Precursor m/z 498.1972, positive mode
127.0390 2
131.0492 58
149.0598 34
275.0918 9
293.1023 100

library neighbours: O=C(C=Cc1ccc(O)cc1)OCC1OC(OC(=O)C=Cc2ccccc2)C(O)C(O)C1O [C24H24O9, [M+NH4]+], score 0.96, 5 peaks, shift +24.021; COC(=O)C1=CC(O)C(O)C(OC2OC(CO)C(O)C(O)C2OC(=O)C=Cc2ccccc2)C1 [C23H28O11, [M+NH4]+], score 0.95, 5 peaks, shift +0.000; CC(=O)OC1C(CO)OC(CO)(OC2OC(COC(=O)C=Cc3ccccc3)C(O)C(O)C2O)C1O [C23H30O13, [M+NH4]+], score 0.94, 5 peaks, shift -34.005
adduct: [M+NH4]+
neutral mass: 480.1632
candidate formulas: C23H28O11 (+0.4 ppm), C25H23ClF2N6 (-1.5 ppm), C23H27F2N2O5P (+1.7 ppm), C14H33N4O10PS (-4.4 ppm); 174 CHNOPSFCl formulas within 5 ppm
formula: C23H28O11
fragments: 293.1023 C15H17O6+, 149.0598 C9H9O2+, 131.0492 C9H7O+
class: Fatty acyl glycosides
smiles: O(CC1OC(OC2CC(C(=O)OC)=CC(O)C2O)C(O)C(O)C1O)C(=O)C=Cc1ccccc1
instrument: Orbitrap ID-X
collision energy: NCE 15
